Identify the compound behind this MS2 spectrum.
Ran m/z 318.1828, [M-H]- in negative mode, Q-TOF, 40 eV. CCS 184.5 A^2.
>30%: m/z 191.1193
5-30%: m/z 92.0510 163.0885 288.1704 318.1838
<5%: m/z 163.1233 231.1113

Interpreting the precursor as [M-H]- gives M = 318.1828 + 1.0073, i.e. 319.1901 Da.
Taking C17H25N3O3 from the 17 candidates at 10 ppm (+1.5 ppm error, RDBE 7).
Taking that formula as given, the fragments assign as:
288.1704 C16H22N3O2-, loss of formaldehyde (CH2O)
191.1193 C11H15N2O-, loss of C6H9NO2
163.0885 C9H11N2O-, loss of C8H13NO2
92.0510 C6H6N-, loss of C11H18N2O3
Suggested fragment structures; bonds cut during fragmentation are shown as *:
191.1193 *Nc1cccc(C(=O)N(CC)CC)c1
92.0510 *Nc1cccc(*)c1
Final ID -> c1cc(NC(=O)CN2CCOCC2)cc(C(=O)N(CC)CC)c1 | C17H25N3O3
